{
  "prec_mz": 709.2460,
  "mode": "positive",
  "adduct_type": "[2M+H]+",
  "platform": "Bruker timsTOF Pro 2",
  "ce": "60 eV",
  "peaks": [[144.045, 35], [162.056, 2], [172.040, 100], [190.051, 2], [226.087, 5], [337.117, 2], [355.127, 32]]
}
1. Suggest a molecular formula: C17H17F3N2O3
2. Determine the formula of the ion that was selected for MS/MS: C34H35F6N4O6+
3. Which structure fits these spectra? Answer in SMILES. CC1(C)CN(C(=O)c2cc3ccccc3c(=O)[nH]2)CC(C(F)(F)F)O1
